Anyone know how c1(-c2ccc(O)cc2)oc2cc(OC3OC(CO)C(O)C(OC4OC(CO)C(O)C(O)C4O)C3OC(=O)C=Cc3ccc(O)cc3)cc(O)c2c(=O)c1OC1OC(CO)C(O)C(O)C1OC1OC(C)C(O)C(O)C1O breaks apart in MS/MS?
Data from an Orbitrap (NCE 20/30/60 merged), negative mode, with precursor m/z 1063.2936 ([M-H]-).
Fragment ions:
117.0346|8 C8H5O-; 145.0292|10 C9H5O2-; 151.0035|5 C7H3O4-; 183.0443|3; 227.0341|59; 229.0500|3; 255.0286|100; 256.0362|7; 283.0236|7; 284.0311|56;
285.0388|14; 593.1515|12 C27H29O15-
